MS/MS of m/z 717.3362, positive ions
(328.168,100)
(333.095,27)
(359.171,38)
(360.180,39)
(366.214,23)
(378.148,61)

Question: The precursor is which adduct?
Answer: [2M+H]+
Question: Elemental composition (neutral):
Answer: C18H22N4O4
Question: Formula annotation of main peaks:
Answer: 359.171 C18H23N4O4+
Question: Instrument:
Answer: Bruker timsTOF Pro 2
Question: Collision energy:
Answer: 40 eV
Question: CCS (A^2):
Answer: 250.8
